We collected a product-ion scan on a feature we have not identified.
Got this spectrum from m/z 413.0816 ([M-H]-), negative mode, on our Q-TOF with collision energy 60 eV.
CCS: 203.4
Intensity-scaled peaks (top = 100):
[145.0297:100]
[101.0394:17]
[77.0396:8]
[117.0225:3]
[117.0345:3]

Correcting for [M-H]-, the parent compound comes out at 413.0816 + 1.0073 = 414.0889 Da.
Of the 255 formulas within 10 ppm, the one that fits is C20H18N2O6S (+0.8 ppm, RDBE 13).
Key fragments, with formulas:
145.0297 C9H5O2-, loss of C11H12N2O4S
117.0225 C7H3NO-, loss of C13H14NO5S
101.0394 C8H5-, loss of C12H12N2O6S
77.0396 C6H5-, loss of C14H12N2O6S
Candidate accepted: O=C(Nc1ccc(S(=O)(=O)N2CCOCC2)cc1)c1cc(=O)c2ccccc2o1, C20H18N2O6S.
